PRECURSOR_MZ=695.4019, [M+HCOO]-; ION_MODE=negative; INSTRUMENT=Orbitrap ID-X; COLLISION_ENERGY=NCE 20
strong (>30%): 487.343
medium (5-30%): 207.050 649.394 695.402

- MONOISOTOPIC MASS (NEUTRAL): 650.4030
- Proposed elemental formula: C36H58O10
- Identify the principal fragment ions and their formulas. 649.394 C36H57O10-; 487.343 C30H47O5-; 207.050 C7H11O7-
- Identify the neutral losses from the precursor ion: CH2O2 (formic acid from the adduct) to 649.394
- Class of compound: Terpene glycosides
- What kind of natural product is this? Terpenoids; Triterpenoids; Ursane and Taraxastane triterpenoids
- Functional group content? ester, alcohol, glycoside
- Structure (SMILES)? CC1CCC2(C(=O)OC3OC(CO)C(O)C(O)C3O)CCC3(C)C(=CCC4C5(C)CCC(O)C(C)(CO)C5CCC43C)C2C1(C)O
- What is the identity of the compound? Pedunculoside
